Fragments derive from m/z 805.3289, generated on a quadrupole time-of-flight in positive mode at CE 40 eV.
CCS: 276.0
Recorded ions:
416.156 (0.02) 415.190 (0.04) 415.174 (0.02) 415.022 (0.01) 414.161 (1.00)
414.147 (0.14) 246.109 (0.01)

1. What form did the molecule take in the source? [2M+Na]+
2. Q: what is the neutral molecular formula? C23H22FN3O2
3. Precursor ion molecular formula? C46H44F2N6NaO4+
